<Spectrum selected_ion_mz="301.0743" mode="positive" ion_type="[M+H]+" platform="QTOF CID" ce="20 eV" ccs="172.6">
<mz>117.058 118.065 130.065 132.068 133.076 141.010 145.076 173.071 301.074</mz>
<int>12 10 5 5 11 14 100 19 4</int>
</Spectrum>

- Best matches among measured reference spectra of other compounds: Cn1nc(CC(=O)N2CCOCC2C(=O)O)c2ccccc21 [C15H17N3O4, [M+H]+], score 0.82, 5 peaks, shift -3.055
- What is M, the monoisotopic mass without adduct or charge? 300.0666
- Possible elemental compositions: C16H13ClN2O2 (+1.6 ppm), C15H13N2O3P (+2.1 ppm), C8H17ClN4O4S (+3.7 ppm), C10H18Cl2N2O4 (+8.9 ppm); 56 CHNOPSFCl formulas within 10 ppm
- Elemental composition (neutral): C16H13ClN2O2
- What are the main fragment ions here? 173.071 C10H9N2O+; 145.076 C9H9N2+; 141.010 C7H6ClO+
- Structure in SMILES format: N#CCc1ccccc1NC(=O)COc1cccc(Cl)c1
